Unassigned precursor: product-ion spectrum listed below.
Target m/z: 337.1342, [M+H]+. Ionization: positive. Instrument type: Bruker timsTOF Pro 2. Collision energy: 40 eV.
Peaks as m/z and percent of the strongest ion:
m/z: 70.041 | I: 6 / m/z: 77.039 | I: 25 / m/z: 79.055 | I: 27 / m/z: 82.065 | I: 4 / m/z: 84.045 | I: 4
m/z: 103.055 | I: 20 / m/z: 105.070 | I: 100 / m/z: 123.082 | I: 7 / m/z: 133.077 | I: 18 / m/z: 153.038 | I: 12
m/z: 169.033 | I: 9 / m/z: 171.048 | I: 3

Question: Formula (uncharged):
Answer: C15H20N4O3S
Question: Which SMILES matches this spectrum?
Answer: C(C)c1ccc(S(=O)(=O)N2CCC(O)(Cn3ccnn3)C2)cc1
Question: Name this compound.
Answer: 1-(4-ethylbenzenesulfonyl)-3-[(1H-1,2,3-triazol-1-yl)methyl]pyrrolidin-3-ol
